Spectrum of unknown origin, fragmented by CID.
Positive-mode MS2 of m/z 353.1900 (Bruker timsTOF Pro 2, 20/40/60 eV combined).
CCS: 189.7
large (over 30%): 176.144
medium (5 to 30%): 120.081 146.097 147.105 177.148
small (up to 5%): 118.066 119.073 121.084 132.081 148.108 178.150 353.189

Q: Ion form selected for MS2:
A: [M+H]+
Q: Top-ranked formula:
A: C18H28N2O3S
Q: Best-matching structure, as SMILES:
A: CCC(C)c1ccc(NC(C)C(=O)N(C)C2CCS(=O)(=O)C2)cc1
